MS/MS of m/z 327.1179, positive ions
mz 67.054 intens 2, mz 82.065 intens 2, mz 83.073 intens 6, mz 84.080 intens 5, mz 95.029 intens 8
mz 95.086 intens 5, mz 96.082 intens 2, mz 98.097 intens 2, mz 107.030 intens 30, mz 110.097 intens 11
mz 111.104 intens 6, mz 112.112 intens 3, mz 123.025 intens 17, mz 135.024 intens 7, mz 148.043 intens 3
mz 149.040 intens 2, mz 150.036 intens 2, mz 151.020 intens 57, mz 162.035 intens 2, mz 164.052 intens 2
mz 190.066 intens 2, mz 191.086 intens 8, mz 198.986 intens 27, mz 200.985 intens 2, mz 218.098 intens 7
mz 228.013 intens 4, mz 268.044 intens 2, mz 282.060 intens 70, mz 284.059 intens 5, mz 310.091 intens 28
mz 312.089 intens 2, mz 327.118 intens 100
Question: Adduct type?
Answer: [M+H]+
Question: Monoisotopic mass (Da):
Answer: 326.1100
Question: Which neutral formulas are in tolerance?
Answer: C15H19FN2O3S (+1.8 ppm), C13H24FO4PS (-3.3 ppm), C10H20ClFN6OS (+4.4 ppm); 63 CHNOPSFCl formulas within 10 ppm
Question: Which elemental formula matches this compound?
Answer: C15H19FN2O3S
Question: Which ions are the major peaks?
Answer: 310.091 C15H17FNO3S+, 282.060 C13H13FNO3S+, 198.986 C8H4FO3S+, 135.024 C8H4FO+, 111.104 C7H13N+, 110.097 C7H12N+, 107.030 C7H4F+, 83.073 C5H9N+
Question: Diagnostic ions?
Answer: 84.080 = tetrahydropyridinium (piperidine type)
Question: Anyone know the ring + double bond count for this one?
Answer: 7
Question: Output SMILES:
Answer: NCCC1CCCCN1S(=O)(=O)c1cc2cc(F)ccc2o1
Question: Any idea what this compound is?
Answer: 2-{1-[(5-fluoro-1-benzofuran-2-yl)sulfonyl]piperidin-2-yl}ethan-1-amine
Question: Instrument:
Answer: Bruker timsTOF Pro 2
Question: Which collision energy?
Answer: stepped 20/40/60 eV
Question: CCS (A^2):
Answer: 176.9
